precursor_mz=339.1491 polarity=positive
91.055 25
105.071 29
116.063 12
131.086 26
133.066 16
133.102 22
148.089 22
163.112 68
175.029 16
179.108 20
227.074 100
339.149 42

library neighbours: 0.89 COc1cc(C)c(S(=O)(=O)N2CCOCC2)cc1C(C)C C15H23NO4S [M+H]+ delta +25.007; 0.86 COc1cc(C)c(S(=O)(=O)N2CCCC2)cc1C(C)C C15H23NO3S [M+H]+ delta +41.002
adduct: [M+H]+
candidate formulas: C15H22N4O3S (+1.7 ppm), C10H17F3N8O2 (-2.5 ppm), C15H22F4N2S (-6.4 ppm); 53 CHNOPSFCl formulas within 10 ppm
formula: C15H22N4O3S
precursor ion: C15H23N4O3S+
fragments: 227.074 C11H15O3S+; 163.112 C11H15O+; 131.086 C10H11+; 105.071 C8H9+; 91.055 C7H7+
groups: methoxy; sulfonamide; benzene ring
smiles: COc1cc(C)c(S(=O)(=O)N(C)Cc2nnc[nH]2)cc1C(C)C
instrument: Bruker timsTOF Pro 2
collision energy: 20/40/60 eV combined
ccs: 185.9
